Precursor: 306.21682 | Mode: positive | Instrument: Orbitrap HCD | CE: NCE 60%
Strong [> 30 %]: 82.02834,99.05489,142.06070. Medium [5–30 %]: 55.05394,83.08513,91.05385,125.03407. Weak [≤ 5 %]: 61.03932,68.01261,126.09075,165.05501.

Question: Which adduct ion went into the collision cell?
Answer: [M+H]+
Question: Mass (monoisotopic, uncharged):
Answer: 305.2103
Question: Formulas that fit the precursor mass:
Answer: C12H28ClN7 (+0.2 ppm), C10H24FN9O (+2.5 ppm), C17H27N3O2 (-2.6 ppm), C10H27N9S (-4.8 ppm)
Question: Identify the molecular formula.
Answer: C17H27N3O2
Question: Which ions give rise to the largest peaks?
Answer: 142.06070 C5H8N3O2+, 125.03407 C5H5N2O2+, 83.08513 C6H11+, 55.05394 C4H7+
Question: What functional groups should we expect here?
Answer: pyrimidine
Question: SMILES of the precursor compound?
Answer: n1(C2CCCCC2)c(NC)cc(=O)n(C2CCCCC2)c1=O
Question: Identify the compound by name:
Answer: 1,3-dicyclohexyl-6-(methylamino)-2,4(1H,3H)-pyrimidinedione
